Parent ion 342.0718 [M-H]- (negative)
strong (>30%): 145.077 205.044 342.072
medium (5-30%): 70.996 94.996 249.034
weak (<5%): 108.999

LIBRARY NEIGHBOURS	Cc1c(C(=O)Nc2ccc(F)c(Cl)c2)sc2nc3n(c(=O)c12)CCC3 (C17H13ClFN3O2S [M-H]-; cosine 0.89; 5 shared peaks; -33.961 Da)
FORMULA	C17H14FN3O2S
PRECURSOR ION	C17H13FN3O2S-
SMILES	Cc1c(C(=O)Nc2ccc(F)cc2)sc2nc3n(c(=O)c12)CCC3
NAME	N-(4-fluorophenyl)-3-methyl-4-oxo-4,6,7,8-tetrahydropyrrolo[1,2-a]thieno[2,3-d]pyrimidine-2-carboxamide
INSTRUMENT	Orbitrap ID-X
COLLISION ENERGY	merged NCE 20/30/60
